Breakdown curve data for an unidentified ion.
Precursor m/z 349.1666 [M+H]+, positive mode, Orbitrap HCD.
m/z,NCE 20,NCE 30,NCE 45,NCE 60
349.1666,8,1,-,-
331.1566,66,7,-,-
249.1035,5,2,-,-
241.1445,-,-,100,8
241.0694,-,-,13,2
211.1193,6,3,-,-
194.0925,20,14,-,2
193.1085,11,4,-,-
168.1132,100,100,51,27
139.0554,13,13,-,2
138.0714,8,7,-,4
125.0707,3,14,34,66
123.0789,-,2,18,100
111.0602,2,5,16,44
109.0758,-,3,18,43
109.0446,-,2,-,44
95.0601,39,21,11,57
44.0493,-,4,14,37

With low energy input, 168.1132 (C8H14N3O+) is the prominent product ion; with high energy input, 123.0789 (C6H9N3+) is.
FRAGMENTS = 331.1566 C17H20FN4O2+, 241.1445 C14H17N4+, 194.0925 C9H12N3O2+, 193.1085 C9H13N4O+, 168.1132 C8H14N3O+, 139.0554 C8H8FO+, 125.0707 C6H9N2O+, 123.0789 C6H9N3+
FORMULA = C17H21FN4O3
SMILES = Cn1cc(C2CN(C(=O)NCc3ccc(CO)c(F)c3)CCO2)cn1
